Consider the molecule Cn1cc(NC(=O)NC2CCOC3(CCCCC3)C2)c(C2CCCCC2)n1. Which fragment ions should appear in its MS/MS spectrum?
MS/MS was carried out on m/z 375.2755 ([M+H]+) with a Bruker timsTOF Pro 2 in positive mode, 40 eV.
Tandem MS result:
DOMINANT (over 30%): m/z 206.1294 [C11H16N3O+]
INTERMEDIATE (5 to 30%): m/z 124.0508 [C5H6N3O+], 141.0776 [C5H9N4O+], 375.2759 [C21H35N4O2+]
MINOR (up to 5%): m/z 74.0601 [C3H8NO+], 83.0857 [C6H11+], 135.1171 [C10H15+], 163.1234 [C10H15N2+]
CCS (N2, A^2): 209.1
